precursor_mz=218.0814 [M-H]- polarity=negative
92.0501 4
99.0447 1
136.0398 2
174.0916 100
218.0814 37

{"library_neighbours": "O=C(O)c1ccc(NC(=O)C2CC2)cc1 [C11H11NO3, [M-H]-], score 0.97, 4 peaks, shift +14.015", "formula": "C12H13NO3", "fragments": "174.0916 C11H12NO-, 92.0501 C6H6N-", "neutral_losses": "CO2 (carbon dioxide) to 174.0916", "rdbe": "7", "smiles": "CC1CC1C(=O)Nc1ccc(C(=O)O)cc1", "instrument": "Orbitrap ID-X", "collision_energy": "20% (normalized)"}
